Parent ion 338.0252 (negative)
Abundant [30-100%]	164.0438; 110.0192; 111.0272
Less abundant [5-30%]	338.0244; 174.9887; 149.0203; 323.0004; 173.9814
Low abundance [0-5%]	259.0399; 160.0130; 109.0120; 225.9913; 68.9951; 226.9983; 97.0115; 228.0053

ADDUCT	[M-H]-
FORMULA	C11H12F3N3O2S2
SMILES	Cc1cc(S(=O)(=O)Nc2cn(C)nc2C(F)(F)F)c(C)s1
INSTRUMENT	Bruker timsTOF Pro 2
COLLISION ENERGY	40 eV
CCS	167.7
